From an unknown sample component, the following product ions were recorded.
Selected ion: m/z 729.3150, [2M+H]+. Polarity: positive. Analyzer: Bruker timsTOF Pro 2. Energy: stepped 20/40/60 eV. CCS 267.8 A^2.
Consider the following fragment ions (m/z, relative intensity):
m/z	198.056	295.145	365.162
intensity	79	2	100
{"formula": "C20H20N4O3", "smiles": "c1(C2CCCCCN2C(=O)c2ccc(Oc3cccnc3)cc2)ncon1", "name": "2-(1,2,4-oxadiazol-3-yl)-1-[4-(pyridin-3-yloxy)benzoyl]azepane"}
